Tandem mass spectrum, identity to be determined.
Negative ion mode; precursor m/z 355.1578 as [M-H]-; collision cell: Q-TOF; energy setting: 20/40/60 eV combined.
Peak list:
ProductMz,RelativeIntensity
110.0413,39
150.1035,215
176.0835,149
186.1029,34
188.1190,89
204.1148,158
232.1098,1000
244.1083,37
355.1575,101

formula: C19H21FN4O2
smiles: O=C(Nc1cc(C2CCCC2)[nH]n1)C1CC(=O)N(c2ccccc2F)C1
